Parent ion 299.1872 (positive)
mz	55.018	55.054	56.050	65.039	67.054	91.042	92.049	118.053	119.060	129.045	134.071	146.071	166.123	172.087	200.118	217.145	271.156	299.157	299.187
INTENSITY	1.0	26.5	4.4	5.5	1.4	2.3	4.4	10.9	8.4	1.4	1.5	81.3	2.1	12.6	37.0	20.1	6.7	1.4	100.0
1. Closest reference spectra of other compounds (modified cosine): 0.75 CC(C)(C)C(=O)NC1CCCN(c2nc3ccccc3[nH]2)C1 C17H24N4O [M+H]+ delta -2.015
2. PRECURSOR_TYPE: [M+H]+
3. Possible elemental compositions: C17H22N4O (+1.9 ppm), C15H27N2O2P (-3.7 ppm), C9H26N6O3S (+4.1 ppm), C16H27ClN2O (-4.3 ppm); 8 CHNOPSFCl formulas within 5 ppm
4. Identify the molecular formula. C17H22N4O
5. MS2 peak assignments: 200.118 C12H14N3+; 146.071 C8H8N3+; 55.054 C4H7+
6. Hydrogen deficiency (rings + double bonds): 9
7. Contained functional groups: amide; benzene ring; piperidine; imidazole
8. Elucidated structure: C1CCC1C(=O)NC1CCN(c2nc3ccccc3[nH]2)CC1
9. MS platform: Orbitrap ID-X, MSn scans merged into one pseudo-MS2
10. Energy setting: merged NCE 20/40/45/60
